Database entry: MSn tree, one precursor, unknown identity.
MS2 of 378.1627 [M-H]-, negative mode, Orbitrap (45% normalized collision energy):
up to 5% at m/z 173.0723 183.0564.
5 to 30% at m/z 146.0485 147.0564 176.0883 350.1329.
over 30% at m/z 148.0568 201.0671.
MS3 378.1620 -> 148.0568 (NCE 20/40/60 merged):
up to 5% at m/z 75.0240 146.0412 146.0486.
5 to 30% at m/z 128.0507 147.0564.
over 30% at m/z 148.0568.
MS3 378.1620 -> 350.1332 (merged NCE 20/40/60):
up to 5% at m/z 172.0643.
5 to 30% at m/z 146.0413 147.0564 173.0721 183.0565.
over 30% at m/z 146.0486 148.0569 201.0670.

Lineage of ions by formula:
C22H21FN3O2- -(C13H14N2O2)-> C9H7FN-
C22H21FN3O2- -(C2H4)-> C20H17FN3O2-
Q: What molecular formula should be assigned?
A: C22H22FN3O2
Q: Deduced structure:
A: O=C(CCCc1ccc2[nH]c(=O)[nH]c2c1)N1CC2(CCC2)c2c(F)cccc21
